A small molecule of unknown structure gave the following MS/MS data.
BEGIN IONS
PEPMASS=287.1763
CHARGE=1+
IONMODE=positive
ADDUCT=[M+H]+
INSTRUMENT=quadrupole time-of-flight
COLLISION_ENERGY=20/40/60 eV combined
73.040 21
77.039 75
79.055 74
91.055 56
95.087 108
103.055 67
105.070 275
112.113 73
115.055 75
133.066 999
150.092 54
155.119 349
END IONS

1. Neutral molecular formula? C17H22N2O2
2. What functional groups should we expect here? alcohol; urea; benzene ring
3. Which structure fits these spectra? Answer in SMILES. O=C(NCC1CC=CCC1)NC1c2ccccc2CC1O
